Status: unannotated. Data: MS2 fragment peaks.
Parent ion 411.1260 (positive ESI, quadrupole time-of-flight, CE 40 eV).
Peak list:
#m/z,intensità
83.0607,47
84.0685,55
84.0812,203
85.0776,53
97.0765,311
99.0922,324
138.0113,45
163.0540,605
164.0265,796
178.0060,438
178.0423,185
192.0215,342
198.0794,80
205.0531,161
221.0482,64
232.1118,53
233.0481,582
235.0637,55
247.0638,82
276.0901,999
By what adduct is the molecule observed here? [M+H]+
What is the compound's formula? C18H23ClN4O3S
Resolved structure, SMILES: N1(S(=O)(=O)N2CCCC2)CCN(Cc2cc(-c3ccc(Cl)cc3)no2)CC1
